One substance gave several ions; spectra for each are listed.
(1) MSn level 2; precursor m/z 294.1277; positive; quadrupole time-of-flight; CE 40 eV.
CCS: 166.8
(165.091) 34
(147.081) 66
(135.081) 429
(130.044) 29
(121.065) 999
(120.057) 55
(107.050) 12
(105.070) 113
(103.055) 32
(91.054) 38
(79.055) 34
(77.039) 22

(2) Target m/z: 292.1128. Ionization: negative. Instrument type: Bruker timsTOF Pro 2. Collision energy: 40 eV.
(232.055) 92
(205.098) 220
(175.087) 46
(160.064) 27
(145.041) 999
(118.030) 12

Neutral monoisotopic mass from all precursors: 293.1204 from 294.1277 as [M+H]+; 293.1201 from 292.1128 as [M-H]-.
1. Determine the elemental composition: C14H19N3O2S
2. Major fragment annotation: from the [M+H]+ precursor, 147.081 C10H11O+, 135.081 C9H11O+, 121.065 C8H9O+, 105.070 C8H9+, 91.054 C7H7+
3. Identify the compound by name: 3-[(3-ethyl-1,2,4-thiadiazol-5-yl)amino]-3-(4-methoxyphenyl)propan-1-ol
4. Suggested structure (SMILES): CCc1nsc(NC(CCO)c2ccc(OC)cc2)n1
